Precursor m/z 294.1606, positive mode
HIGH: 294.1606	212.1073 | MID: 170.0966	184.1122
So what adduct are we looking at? [M+H]+. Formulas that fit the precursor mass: C18H19N3O (+1.7 ppm), C15H20FN3O2 (-2.2 ppm), C10H20F5N3O (+2.3 ppm), C8H17F2N9O (+3.1 ppm), C10H23N5O3S (+4.0 ppm); 9 CHNOPSFCl formulas within 5 ppm. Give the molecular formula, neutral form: C18H19N3O. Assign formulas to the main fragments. 212.1073 C14H14NO+, 184.1122 C13H14N+, 170.0966 C12H12N+. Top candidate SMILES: Cc1nccn1CC1CCc2c(c3ccccc3n2C)C1=O. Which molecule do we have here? ondansetron. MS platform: Orbitrap ID-X. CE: 20% (normalized).
